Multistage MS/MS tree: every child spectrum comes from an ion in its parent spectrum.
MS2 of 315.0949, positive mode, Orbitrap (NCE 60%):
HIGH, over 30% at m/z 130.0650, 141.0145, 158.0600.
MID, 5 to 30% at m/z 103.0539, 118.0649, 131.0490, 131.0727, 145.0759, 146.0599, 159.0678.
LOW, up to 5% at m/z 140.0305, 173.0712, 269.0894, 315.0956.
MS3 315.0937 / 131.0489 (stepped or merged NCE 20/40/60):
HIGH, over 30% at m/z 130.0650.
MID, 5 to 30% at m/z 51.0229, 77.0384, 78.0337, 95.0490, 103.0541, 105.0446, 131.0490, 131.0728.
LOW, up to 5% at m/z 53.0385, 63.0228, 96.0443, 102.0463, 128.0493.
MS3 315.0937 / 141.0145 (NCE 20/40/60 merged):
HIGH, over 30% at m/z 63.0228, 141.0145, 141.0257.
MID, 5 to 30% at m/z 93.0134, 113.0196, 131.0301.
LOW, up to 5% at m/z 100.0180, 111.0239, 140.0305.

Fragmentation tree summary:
C17H13F2N2O2+, minus C10H10N2O gives C7H3F2O+
- What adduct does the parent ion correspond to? [M+H]+
- Elemental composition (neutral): C17H12F2N2O2
- Predicted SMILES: O=C(NCc1ccc(-c2ccoc2)nc1)c1c(F)cccc1F
